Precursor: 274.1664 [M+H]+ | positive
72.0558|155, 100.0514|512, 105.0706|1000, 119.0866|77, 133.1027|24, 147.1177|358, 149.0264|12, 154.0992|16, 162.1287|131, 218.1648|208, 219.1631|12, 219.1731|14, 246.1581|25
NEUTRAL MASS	273.1590
CANDIDATE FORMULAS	C14H19N5O (+0.6 ppm), C14H27NS2 (+2.3 ppm), C9H19F4N5 (+5.4 ppm); 9 CHNOPSFCl formulas within 10 ppm
FORMULA	C14H19N5O
PRECURSOR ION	C14H20N5O+
FRAGMENTS	162.1287 C11H16N+; 147.1177 C11H15+; 119.0866 C9H11+
SMILES	Cc1cccc(C(C)(C)CNC(=O)Cn2cnnn2)c1
INSTRUMENT	Bruker timsTOF Pro 2
COLLISION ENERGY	20 eV
CCS	167.9
